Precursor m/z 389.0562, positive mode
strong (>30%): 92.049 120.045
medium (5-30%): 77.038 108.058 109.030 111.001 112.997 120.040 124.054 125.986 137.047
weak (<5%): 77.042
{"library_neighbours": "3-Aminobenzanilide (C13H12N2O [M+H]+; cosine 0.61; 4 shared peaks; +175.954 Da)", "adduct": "[M+NH4]+", "neutral_mass": "371.0230", "candidate_formulas": "C15H14ClNO6S (-1.8 ppm), C20H9N3OS2 (+9.9 ppm), C8H14ClF3N3O6P (-10.0 ppm); 159 CHNOPSFCl formulas within 10 ppm", "formula": "C15H14ClNO6S", "fragments": "120.045 C7H6NO+; 92.049 C6H6N+; 77.038 C6H5+", "smiles": "COc1cc(S(=O)(=O)Nc2cccc(C(=O)O)c2)c(OC)cc1Cl", "name": "3-(4-chloro-2,5-dimethoxybenzenesulfonamido)benzoic acid", "instrument": "Bruker timsTOF Pro 2", "collision_energy": "60 eV", "ccs": "190.1"}
